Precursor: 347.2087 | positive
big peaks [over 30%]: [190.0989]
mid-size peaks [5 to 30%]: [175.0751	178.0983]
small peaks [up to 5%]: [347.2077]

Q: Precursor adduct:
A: [M+H]+
Q: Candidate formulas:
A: C11H26N10OS (+0.7 ppm), C18H26N4O3 (+2.7 ppm), C18H26F4N2 (-5.2 ppm), C13H24F2N8O (-7.8 ppm); 27 CHNOPSFCl formulas within 10 ppm
Q: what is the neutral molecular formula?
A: C18H26N4O3
Q: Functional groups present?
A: amide, pyridine, pyrazole
Q: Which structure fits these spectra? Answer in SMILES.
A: Cc1nc2c(c(C)c1CNC(=O)COC1CCCCC1)c(=O)[nH]n2C
Q: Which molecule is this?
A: 2-(cyclohexyloxy)-N-({1,4,6-trimethyl-3-oxo-1H,2H,3H-pyrazolo[3,4-b]pyridin-5-yl}methyl)acetamide
Q: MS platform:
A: Bruker timsTOF Pro 2
Q: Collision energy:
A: 40 eV
Q: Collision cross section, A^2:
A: 192.1
